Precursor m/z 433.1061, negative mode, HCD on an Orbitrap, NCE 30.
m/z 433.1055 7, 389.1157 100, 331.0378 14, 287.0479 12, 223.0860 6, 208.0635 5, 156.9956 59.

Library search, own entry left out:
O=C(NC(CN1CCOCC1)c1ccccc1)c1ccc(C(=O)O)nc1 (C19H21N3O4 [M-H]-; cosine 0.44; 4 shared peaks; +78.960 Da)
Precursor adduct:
[M-H]-
Candidate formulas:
C21H23FN2O3S2 (-0.1 ppm), C22H16F2N6S (+2.0 ppm), C20H22N2O7S (-3.2 ppm), C17H22F3N4O2PS (-4.5 ppm); 142 CHNOPSFCl formulas within 5 ppm
Q: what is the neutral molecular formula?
C20H22N2O7S
Precursor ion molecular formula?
C20H21N2O7S-
Name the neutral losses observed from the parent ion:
CO2 (carbon dioxide) to 389.1157
Based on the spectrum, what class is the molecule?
Benzenoids > Benzene and substituted derivatives > Benzoic acids and derivatives
What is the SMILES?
C(C)(C)(C)C(=O)Oc1ccc(S(=O)(=O)Nc2ccccc2C(=O)NCC(=O)O)cc1
Best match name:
Sivelestat
